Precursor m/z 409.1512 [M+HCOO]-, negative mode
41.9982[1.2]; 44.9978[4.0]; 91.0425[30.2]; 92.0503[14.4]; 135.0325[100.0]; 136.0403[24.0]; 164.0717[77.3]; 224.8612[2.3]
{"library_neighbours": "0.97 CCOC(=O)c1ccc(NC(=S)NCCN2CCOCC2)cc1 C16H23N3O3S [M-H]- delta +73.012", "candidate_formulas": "C20H20N4O3 (-1.5 ppm), C13H26F2O9 (-4.1 ppm), C17H21FN4O4 (-4.6 ppm); 40 CHNOPSFCl formulas within 5 ppm", "formula": "C20H20N4O3", "precursor_ion": "C21H21N4O5-", "fragments": "164.0717 C9H10NO2-, 136.0403 C7H6NO2-, 135.0325 C7H5NO2-, 92.0503 C6H6N-, 91.0425 C6H5N-, 44.9978 CHO2-", "groups": "ester, urea, benzene ring, pyrazole", "smiles": "CCOC(=O)c1ccc(NC(=O)NCc2ccc(-n3cccn3)cc2)cc1", "instrument": "Orbitrap ID-X", "collision_energy": "60% (normalized)"}
